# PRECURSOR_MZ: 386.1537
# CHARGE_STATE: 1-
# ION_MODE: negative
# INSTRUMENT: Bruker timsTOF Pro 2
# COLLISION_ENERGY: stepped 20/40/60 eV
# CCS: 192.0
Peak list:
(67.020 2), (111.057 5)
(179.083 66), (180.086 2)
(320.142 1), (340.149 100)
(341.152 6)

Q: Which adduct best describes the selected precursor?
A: [M+HCOO]-
Q: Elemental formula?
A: C16H21F2N3O3
Q: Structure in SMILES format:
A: N1(C(=O)NC2CCC(F)(F)CC2)CCN(C(=O)c2ccco2)CC1
Q: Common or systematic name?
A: N-(4,4-difluorocyclohexyl)-4-(furan-2-carbonyl)piperazine-1-carboxamide
